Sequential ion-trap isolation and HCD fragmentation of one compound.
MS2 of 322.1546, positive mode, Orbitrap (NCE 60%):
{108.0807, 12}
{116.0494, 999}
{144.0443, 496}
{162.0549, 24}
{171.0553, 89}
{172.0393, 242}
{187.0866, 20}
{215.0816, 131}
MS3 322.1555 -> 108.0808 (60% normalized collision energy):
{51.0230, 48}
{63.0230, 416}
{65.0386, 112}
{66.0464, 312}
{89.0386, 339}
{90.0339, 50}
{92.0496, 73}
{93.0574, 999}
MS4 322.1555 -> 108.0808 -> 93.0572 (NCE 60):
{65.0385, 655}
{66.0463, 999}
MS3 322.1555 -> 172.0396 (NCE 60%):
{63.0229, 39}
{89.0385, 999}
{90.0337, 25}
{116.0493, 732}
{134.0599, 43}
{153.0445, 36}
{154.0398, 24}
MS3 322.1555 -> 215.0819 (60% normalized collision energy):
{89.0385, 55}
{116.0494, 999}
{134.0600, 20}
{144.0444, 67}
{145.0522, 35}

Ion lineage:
C19H20N3O2+ -(C12H10N2O2)-> C7H10N+ -(CH3)-> C6H7N+
C19H20N3O2+ -(C9H14N2)-> C10H6NO2+
C19H20N3O2+ -(C7H9N)-> C12H11N2O2+
How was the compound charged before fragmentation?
[M+H]+
Which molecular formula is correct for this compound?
C19H19N3O2
What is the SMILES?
CN(CCNC(=O)c1cc(=O)[nH]c2ccccc12)c1ccccc1
